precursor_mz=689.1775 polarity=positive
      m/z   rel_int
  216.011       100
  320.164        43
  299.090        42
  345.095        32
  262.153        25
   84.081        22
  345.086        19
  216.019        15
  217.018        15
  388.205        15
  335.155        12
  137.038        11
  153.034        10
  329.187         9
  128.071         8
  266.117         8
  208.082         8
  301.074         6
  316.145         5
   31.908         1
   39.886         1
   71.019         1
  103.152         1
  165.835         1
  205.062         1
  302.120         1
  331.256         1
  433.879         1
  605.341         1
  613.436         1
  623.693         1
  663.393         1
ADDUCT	[2M+H]+
NEUTRAL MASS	344.0842
FORMULA	C14H17FN2O5S
FRAGMENTS	128.071 C6H10NO2+, 84.081 C5H10N+
GROUPS	carboxylic acid, amide, aniline nitrogen, sulfonamide, benzene ring, pyrrolidine, aryl fluoride
SMILES	CC1(C(=O)O)CCCN1C(=O)c1ccc(F)c(NS(C)(=O)=O)c1
INSTRUMENT	Bruker timsTOF Pro 2
COLLISION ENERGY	60 eV
CCS	253.5
